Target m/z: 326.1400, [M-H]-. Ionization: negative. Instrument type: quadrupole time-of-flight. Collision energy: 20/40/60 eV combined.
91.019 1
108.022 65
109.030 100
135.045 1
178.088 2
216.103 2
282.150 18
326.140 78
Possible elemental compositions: C19H21NO4 (+0.7 ppm), C13H23F2NO6 (-6.3 ppm), C19H22ClN3 (-9.0 ppm), C7H18F5N7O2 (+9.4 ppm); 40 CHNOPSFCl formulas within 10 ppm
Which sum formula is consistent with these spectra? C19H21NO4
Looking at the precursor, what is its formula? C19H20NO4-
What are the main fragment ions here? 282.150 C18H20NO2-, 109.030 C6H5O2-, 108.022 C6H4O2-
Neutral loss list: CO2 (carbon dioxide) to 282.150
Can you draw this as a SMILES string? CCN(Cc1ccccc1C(=O)O)CC1COc2ccccc2O1
